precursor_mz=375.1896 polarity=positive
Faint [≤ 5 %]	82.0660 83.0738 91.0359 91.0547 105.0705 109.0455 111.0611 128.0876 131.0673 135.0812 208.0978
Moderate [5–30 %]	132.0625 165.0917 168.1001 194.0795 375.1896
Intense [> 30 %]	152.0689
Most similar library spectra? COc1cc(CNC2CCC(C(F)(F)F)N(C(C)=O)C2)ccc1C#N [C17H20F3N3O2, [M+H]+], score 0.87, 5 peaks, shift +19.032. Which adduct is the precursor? [M+H]+. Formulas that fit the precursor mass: C18H25F3N2O3 (+1.6 ppm), C21H24F2N2O2 (+4.6 ppm), C16H22F4N6 (-5.0 ppm), C13H23F5N6O (-8.1 ppm), C14H30O11 (+9.4 ppm); 76 CHNOPSFCl formulas within 10 ppm. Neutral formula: C18H25F3N2O3. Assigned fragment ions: 194.0795 C8H11F3NO+; 168.1001 C7H13F3N+; 152.0689 C6H9F3N+; 132.0625 C6H8F2N+. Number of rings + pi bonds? 6. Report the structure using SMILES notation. COc1ccc(CCNC(=O)N2CCC(C(F)(F)F)C2(C)C)c(OC)c1. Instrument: Bruker timsTOF Pro 2. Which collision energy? stepped 20/40/60 eV. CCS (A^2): 181.2.
